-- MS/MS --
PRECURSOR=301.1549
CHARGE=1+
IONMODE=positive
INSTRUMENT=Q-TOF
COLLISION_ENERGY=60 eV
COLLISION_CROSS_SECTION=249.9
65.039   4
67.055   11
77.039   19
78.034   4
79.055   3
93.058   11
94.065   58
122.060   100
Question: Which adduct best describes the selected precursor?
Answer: [M+H]+
Question: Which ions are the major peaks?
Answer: 122.060 C7H8NO+, 94.065 C6H8N+, 93.058 C6H7N+, 78.034 C5H4N+, 77.039 C6H5+
Question: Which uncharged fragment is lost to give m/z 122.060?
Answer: C10H13NO2
Question: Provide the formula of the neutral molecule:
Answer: C17H20N2O3
Question: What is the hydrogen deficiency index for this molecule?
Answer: 9
Question: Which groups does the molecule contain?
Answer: ester, amide, benzene ring
Question: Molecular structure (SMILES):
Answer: CCOC(=O)C(NC(=O)c1[nH]c(C)cc1C)c1ccccc1
